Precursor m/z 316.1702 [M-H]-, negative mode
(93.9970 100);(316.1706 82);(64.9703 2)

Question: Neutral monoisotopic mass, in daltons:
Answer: 317.1773
Question: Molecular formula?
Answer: C14H27N3O3S
Question: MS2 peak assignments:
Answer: 93.9970 CH4NO2S-
Question: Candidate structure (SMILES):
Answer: CNS(=O)(=O)NCC(=O)N1CCCC1CC1CCCCC1
Question: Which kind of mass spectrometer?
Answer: Bruker timsTOF Pro 2
Question: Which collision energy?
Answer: 20 eV
Question: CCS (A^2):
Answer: 178.3
